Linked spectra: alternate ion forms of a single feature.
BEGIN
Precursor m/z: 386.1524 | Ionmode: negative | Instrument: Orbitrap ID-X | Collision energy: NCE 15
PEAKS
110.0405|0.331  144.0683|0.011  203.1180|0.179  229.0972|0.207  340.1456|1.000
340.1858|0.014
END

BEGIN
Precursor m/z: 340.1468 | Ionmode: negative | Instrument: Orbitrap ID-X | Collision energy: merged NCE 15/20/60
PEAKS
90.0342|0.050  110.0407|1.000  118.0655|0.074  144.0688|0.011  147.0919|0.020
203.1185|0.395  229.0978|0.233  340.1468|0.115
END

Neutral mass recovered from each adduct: 341.1542 from 386.1524 as [M+HCOO]-, 341.1541 from 340.1468 as [M-H]-.
Q: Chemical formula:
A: C19H20FN3O2
Q: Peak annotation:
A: from the [M+HCOO]- precursor, 340.1456 C19H19FN3O2-, 229.0972 C13H13N2O2-, 203.1180 C12H15N2O-, 110.0405 C6H5FN-
Q: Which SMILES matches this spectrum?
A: CCC(=O)N1CCc2ccc(NC(=O)Nc3ccccc3F)cc2C1
